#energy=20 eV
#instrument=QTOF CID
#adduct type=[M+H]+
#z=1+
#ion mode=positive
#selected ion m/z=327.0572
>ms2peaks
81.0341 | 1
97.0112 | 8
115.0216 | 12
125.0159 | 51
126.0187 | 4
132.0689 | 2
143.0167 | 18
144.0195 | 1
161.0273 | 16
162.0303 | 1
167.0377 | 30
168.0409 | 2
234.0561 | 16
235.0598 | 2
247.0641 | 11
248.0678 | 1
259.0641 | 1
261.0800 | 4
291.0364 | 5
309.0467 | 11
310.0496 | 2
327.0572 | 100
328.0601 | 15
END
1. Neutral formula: C14H15ClN2O3S
2. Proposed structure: o1nc(Cc2ccccc2Cl)nc1CC1CCCS1(=O)=O
